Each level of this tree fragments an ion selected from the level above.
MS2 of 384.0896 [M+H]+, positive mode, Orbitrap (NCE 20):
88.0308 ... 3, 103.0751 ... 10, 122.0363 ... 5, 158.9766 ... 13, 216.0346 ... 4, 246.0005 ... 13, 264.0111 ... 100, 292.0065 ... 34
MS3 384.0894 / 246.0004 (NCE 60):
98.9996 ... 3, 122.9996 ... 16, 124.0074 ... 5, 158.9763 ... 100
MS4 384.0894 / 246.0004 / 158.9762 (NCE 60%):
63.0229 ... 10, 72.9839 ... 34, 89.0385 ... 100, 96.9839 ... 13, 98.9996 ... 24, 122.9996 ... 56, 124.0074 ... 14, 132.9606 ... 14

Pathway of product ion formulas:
C15H25Cl2NO4P+, minus C5H14O4 gives C10H11Cl2NP+, minus C3H6NP gives C7H5Cl2+
1. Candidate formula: C15H24Cl2NO4P
2. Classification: Benzenoids > Benzene and substituted derivatives > Halobenzenes
3. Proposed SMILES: CCOC(OCC)P(=O)(O)CCCNCc1ccc(Cl)c(Cl)c1
